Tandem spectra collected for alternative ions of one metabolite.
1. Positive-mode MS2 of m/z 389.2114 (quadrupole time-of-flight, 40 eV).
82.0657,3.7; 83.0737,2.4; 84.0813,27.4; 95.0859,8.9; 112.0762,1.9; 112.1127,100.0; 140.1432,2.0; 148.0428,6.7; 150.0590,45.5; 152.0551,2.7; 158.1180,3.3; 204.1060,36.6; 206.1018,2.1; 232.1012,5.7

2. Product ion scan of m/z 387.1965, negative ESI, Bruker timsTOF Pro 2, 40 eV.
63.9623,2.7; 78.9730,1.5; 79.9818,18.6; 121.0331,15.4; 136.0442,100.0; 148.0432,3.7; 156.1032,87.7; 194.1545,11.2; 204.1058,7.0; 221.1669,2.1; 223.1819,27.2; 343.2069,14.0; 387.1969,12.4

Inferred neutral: 388.2041 from 389.2114 as [M+H]+, 388.2038 from 387.1965 as [M-H]-
{"formula": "C18H32N2O5S", "fragments": "from the [M+H]+ precursor, 204.1060 C9H18NO2S+, 150.0590 C5H12NO2S+, 112.1127 C7H14N+, 95.0859 C7H11+, 84.0813 C5H10N+", "smiles": "C(=O)(NC1(C(=O)O)CCC(C)CC1)C1CCN(S(=O)(=O)CCCC)CC1", "name": "1-[1-(butane-1-sulfonyl)piperidine-4-amido]-4-methylcyclohexane-1-carboxylic acid"}
